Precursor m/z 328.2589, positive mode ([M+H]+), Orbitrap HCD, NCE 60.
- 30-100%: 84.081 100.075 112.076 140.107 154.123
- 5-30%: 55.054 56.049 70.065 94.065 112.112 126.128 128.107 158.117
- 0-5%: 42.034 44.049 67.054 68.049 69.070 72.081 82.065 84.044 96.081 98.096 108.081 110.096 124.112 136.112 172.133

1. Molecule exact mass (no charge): 327.2522
2. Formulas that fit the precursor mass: C17H33N3O3 (-1.7 ppm), C10H30FN9O2 (+3.0 ppm)
3. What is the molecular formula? C17H33N3O3
4. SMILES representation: CC(C)N1CCC(C(=O)NCC(C)(O)CN2CCOCC2)CC1
